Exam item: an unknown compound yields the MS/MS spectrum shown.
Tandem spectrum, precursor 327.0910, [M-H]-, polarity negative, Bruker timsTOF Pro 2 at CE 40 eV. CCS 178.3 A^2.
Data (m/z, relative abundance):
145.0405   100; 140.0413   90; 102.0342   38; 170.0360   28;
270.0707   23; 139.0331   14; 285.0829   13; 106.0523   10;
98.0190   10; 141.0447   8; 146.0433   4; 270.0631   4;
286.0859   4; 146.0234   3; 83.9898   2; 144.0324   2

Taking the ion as [M-H]-, the neutral mass is 327.0910 + 1.0073 = 328.0983 Da.
Of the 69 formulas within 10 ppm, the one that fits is C16H16N4O2S (-3.4 ppm, RDBE 11).
Taking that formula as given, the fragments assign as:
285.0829 C14H13N4OS-, loss of C2H2O
170.0360 C9H4N3O-, loss of C7H11NOS
145.0405 C8H5N2O-, loss of C8H10N2OS
140.0413 C6H8N2S-, loss of C10H7N2O2
139.0331 C6H7N2S-, loss of C10H8N2O2
102.0342 C7H4N-, loss of C9H11N3O2S
Which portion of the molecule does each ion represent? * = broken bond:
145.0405 *c1nnc(-c2ccccc2*)o1
140.0413 *Nc1nc(CC)c(C)s1
139.0331 *Nc1nc(CC)c(C)s1
The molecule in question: N-(4-ethyl-5-methyl-1,3-thiazol-2-yl)-2-(5-methyl-1,3,4-oxadiazol-2-yl)benzamide (C16H16N4O2S), SMILES CCc1nc(NC(=O)c2ccccc2-c2nnc(C)o2)sc1C.
